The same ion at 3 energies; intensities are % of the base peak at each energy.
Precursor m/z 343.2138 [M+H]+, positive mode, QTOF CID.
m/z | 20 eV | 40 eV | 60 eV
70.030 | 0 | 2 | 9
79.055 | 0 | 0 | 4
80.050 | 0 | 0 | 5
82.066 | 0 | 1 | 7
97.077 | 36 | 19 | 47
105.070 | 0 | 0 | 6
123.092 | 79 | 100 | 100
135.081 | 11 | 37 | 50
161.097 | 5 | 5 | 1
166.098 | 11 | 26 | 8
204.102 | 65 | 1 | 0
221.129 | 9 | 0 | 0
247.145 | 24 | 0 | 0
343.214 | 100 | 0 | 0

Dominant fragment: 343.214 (C19H27N4O2+) at low energy, 123.092 (C7H11N2+) at high energy.
Question: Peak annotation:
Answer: 247.145 C14H19N2O2+, 204.102 C12H14NO2+, 166.098 C8H12N3O+, 135.081 C9H11O+, 123.092 C7H11N2+, 97.077 C5H9N2+
Question: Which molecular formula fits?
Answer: C19H26N4O2
Question: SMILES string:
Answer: COc1ccc2c(c1)CCCN(C(=O)NC(C)c1cnn(C)c1C)C2
Question: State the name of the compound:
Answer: N-[1-(1,5-dimethyl-1H-pyrazol-4-yl)ethyl]-7-methoxy-2,3,4,5-tetrahydro-1H-2-benzazepine-2-carboxamide
